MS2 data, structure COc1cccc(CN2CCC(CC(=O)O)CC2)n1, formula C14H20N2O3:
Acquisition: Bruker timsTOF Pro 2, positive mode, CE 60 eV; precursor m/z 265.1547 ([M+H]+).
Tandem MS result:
mz = { 79.042, 77.039, 107.037, 94.066, 78.035, 96.081, 82.066, 122.061 };
I = { 100, 75, 50, 44, 41, 34, 30, 28 };
Ion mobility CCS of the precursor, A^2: 161.3
